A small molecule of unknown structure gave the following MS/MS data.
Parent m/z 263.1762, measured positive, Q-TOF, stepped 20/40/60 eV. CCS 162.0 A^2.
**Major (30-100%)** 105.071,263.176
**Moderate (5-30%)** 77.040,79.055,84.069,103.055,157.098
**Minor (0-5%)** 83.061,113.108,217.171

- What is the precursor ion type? [M+H]+
- What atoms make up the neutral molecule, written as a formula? C15H22N2O2
- SMILES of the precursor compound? Cc1ccccc1CN1CCN(C(C)C(=O)O)CC1
